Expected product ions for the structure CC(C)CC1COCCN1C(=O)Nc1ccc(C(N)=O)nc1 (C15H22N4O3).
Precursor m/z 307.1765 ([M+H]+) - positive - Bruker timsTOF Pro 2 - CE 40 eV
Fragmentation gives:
83.0862|24% C6H11+,88.0398|17% C3H6NO2+,114.0551|49% C5H8NO2+,119.0242|100% C6H3N2O+,147.0191|79% C7H3N2O2+,162.0667|49% C8H8N3O+,164.0462|8% C7H6N3O2+,262.1559|24% C14H20N3O2+
